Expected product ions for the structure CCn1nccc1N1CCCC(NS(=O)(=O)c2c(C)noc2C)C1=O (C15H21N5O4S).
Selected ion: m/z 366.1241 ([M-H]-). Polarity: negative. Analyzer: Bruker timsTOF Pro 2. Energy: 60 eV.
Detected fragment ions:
82.041, 1000 C3H4N3- | 108.057, 851 C5H6N3- | 96.045, 724 C5H6NO- | 136.088, 263 C7H10N3- | 175.017, 132 C5H7N2O3S- | 160.008, 113 C5H6NO3S- | 84.046, 111 C4H6NO- | 79.958, 110 O3S- | 65.999, 103 | 63.964, 90 O2S- | 179.130, 64 C9H15N4- | 107.052, 55 | 118.984, 53 | 81.047, 42 C4H5N2- | 78.035, 41 C5H4N- | 160.011, 40
CCS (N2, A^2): 178.9
